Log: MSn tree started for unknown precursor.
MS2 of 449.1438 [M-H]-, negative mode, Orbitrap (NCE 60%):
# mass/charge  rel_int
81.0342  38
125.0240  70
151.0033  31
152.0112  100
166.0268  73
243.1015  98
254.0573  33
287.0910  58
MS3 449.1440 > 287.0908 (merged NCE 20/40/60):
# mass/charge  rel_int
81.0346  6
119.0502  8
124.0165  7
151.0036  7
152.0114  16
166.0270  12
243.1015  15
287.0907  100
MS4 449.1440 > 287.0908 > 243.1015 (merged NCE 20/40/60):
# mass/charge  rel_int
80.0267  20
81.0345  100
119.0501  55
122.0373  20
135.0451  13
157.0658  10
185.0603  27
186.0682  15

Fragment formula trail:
C22H25O10- -(C6H10O5)-> C16H15O5- -(CO2)-> C15H15O3-
Which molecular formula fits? C22H26O10. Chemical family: Phenylpropanoids and polyketides > Flavonoids > Flavonoid glycosides. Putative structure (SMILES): COc1cc(O)c(C(=O)CCc2ccc(O)cc2)c(OC2OC(CO)C(O)C(O)C2O)c1. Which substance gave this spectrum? Asebotin.
